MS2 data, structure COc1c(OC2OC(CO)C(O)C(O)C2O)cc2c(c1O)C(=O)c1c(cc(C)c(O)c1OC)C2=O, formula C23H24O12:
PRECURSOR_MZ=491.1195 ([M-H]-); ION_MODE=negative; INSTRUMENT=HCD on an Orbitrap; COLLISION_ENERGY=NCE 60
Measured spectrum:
s [>30%]: 242.021, 270.016, 271.024, 285.040 [C15H9O6-], 298.011, 299.019, 313.034 [C16H9O7-] | m [5-30%]: 300.026 [C15H8O7-]
